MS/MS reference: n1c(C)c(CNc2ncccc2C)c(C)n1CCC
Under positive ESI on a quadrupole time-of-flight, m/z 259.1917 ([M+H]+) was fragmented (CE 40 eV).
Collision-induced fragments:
68.048 29
82.066 71
91.054 28
92.049 174 C6H6N+
94.065 22 C6H8N+
97.076 356 C5H9N2+
109.076 999 C6H9N2+
121.076 242 C7H9N2+
123.090 22 C7H11N2+
139.124 272 C8H15N2+
151.124 566 C9H15N2+
